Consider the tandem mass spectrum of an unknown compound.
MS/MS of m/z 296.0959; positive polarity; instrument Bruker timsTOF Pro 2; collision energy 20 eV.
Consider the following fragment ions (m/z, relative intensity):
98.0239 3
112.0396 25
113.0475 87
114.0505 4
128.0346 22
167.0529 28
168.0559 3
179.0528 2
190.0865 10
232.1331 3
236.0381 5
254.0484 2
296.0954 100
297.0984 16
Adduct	[M+H]+
Formula	C14H17NO4S
Smiles	C(C)(C)c1ccc(S(=O)(=O)Cc2cc(OC)no2)cc1
Name	3-methoxy-5-{[4-(propan-2-yl)benzenesulfonyl]methyl}-1,2-oxazole
